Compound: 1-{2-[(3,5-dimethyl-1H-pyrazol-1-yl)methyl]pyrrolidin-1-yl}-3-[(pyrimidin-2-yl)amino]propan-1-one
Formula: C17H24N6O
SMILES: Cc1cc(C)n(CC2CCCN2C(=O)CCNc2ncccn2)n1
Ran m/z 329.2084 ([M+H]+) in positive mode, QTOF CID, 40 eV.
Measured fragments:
84.0812 [294], 108.0559 [545], 126.0920 [22], 138.0915 [1000], 150.0665 [88], 180.1503 [31]
